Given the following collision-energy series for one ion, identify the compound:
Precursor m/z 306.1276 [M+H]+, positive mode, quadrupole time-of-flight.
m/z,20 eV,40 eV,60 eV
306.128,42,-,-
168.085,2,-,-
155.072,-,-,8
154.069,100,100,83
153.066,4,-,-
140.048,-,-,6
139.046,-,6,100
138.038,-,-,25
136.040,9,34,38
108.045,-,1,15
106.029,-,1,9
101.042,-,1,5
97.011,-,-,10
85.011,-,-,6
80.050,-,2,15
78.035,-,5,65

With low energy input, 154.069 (C8H12NS+) is the prominent product ion; with high energy input, 139.046 (C7H9NS+) is.
Formula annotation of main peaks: 154.069 C8H12NS+, 139.046 C7H9NS+, 138.038 C7H8NS+, 136.040 C7H6NO2+, 108.045 C6H6NO+, 80.050 C5H6N+, 78.035 C5H4N+. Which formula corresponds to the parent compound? C15H19N3O2S. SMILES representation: CCc1nc(CCNC(=O)c2cccnc2OC)sc1C.
